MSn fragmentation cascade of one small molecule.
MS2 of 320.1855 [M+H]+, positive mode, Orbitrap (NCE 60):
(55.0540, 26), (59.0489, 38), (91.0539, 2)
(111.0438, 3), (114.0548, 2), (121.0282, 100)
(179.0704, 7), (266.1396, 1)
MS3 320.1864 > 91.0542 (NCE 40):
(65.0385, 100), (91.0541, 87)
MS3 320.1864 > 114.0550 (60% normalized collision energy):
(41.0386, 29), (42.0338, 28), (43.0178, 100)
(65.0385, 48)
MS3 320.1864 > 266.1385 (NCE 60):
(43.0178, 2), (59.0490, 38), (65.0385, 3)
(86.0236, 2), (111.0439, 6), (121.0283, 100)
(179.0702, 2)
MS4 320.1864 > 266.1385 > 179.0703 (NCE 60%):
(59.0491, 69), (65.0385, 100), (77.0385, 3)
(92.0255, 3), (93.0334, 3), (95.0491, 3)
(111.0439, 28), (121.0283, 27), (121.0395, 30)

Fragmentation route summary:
C18H26NO4+ -(C11H19NO4)-> C7H7+
C18H26NO4+ -(C13H18O2)-> C5H8NO2+
C18H26NO4+ -(C4H6)-> C14H20NO4+ -(C4H9NO)-> C10H11O3+
1. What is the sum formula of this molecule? C18H25NO4
2. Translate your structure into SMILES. O(CC1CC1)C1CCN(C(=O)c2ccc(OCCOC)cc2)C1
